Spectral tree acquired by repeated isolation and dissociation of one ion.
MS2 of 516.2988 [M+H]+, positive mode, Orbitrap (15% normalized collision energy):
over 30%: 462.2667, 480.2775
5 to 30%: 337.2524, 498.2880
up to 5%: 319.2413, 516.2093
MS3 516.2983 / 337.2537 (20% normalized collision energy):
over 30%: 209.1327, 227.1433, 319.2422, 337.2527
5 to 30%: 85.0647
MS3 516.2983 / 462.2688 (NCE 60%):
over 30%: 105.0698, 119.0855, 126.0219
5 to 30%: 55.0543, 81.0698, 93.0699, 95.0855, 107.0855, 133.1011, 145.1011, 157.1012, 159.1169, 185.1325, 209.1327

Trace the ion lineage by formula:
C26H46NO7S+, minus C2H13NO6S gives C24H33O+
C26H46NO7S+, minus H6O3 gives C26H40NO4S+
{"formula": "C26H45NO7S", "class": "Lipids and lipid-like molecules / Steroids and steroid derivatives", "smiles": "CC(CCC(=O)NCCS(=O)(=O)O)C1CCC2C3C(O)CC4CC(O)CCC4(C)C3CC(O)C12C", "name": "Taurocholic acid"}
